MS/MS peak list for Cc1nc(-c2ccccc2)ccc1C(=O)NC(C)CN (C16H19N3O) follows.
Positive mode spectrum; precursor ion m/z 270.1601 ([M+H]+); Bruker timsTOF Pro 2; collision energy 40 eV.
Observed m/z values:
major (30-100%) | 117.045 [C7H5N2+]	145.040
moderate (5-30%) | 90.034 [C6H4N+]	109.102	119.061 [C7H7N2+]
minor (0-5%) | 92.050 [C6H6N+]	162.067
CCS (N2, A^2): 166.7
